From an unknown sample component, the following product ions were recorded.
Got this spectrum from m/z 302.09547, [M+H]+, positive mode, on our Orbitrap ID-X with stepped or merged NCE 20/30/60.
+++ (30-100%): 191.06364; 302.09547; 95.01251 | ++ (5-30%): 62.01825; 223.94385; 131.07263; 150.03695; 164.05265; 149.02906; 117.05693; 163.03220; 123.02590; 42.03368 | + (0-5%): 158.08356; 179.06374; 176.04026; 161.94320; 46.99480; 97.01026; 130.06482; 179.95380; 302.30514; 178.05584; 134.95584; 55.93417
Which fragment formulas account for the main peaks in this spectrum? 191.06364 C10H11N2S+; 179.06374 C9H11N2S+; 176.04026 C9H8N2S+; 163.03220 C8H7N2S+; 95.01251 C5H3O2+; 42.03368 C2H4N+
Neutral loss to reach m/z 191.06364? C5H5NO2
Formula: C15H15N3O2S
Calc. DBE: 10
Give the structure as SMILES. Cn1cc(-c2ccc(CCNC(=O)c3ccoc3)s2)cn1
